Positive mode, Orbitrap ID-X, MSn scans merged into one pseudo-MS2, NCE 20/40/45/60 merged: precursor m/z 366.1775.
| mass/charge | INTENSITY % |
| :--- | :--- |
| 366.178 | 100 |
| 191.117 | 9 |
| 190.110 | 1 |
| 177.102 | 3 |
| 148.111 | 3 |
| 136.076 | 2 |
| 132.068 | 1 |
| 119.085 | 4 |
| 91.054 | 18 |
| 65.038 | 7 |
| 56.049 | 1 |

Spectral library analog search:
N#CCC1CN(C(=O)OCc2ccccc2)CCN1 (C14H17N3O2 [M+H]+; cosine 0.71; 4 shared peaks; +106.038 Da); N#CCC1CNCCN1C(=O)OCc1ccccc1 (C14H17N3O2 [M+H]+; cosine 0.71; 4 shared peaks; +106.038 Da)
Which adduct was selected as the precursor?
[M+Na]+
Neutral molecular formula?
C19H25N3O3
Assigned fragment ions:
191.117 C11H15N2O+; 148.111 C10H14N+; 91.054 C7H7+; 65.038 C5H5+
Canonical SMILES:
COc1ccccc1N1CCN(C(=O)c2nc(C(C)C)oc2C)CC1
Record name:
1-(2-METHOXYPHENYL)-4-[5-METHYL-2-(PROPAN-2-YL)-1,3-OXAZOLE-4-CARBONYL]PIPERAZINE
